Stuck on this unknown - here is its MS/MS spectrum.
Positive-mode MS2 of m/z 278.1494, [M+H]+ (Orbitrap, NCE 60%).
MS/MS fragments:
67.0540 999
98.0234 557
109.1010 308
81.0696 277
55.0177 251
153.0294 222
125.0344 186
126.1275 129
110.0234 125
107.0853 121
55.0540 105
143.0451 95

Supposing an [M+H]+ ion, M works out to 278.1494 - 1.0073 = 277.1421 Da.
Neutral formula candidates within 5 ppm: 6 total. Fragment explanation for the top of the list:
C12H21F2N3S -1.1 ppm, 67%
C8H20N7O2P +1.9 ppm, 91%
C14H19N3O3 -1.9 ppm, 100%
m/z 153.0294 -> C6H5N2O3+ (from C14H19N3O3); no match within C8H20N7O2P.
Final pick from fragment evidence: C14H19N3O3, at -1.9 ppm, RDBE 7.
Candidate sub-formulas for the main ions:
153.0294 C6H5N2O3+, loss of C8H15N
126.1275 C8H16N+, loss of C6H4N2O3
125.0344 C5H5N2O2+, loss of C9H15NO
110.0234 C5H4NO2+, loss of C9H16N2O
109.1010 C8H13+, loss of C6H7N3O3
107.0853 C8H11+, loss of C6H9N3O3
81.0696 C6H9+, loss of C8H11N3O3
67.0540 C5H7+, loss of C9H13N3O3
55.0177 C3H3O+, loss of C11H17N3O2
Correct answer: CC1(C)CC2CN(C(=O)Cc3cc(=O)[nH]c(=O)[nH]3)CC21 with formula C14H19N3O3
Exact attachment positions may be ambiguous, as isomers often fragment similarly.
